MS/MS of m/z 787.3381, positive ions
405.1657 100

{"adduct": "[2M+Na]+", "formula": "C19H22N6O3", "instrument": "Bruker timsTOF Pro 2", "collision_energy": "40 eV", "ccs": "264.6"}
